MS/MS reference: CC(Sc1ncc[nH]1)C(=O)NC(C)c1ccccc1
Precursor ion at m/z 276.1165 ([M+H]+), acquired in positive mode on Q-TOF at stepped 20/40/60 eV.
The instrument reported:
Abundant, above 30% of base peak: 155.0279, 127.0329, 105.0702 | Less abundant, 5-30%: 276.1166, 172.0544, 103.0546, 101.0170, 79.0542, 77.0385, 69.0446 | Low abundance, below 5%: 157.0245, 93.0451
Collision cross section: 167.1
